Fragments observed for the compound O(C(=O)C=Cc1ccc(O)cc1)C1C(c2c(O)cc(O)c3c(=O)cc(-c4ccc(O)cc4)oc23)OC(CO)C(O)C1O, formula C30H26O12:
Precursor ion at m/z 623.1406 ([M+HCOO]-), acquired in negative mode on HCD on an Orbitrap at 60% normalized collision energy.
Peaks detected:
W 0-5%: 117.0345 [C8H5O-] / 119.0499 [C8H7O-] / 173.0238 [C10H5O3-] / 175.0033 [C9H3O4-] / 323.0558 [C18H11O6-] / 341.0666 [C18H13O7-] | S 30-100%: 283.0612 [C16H11O5-] / 293.0456 [C17H9O5-] / 311.0562 [C17H11O6-]
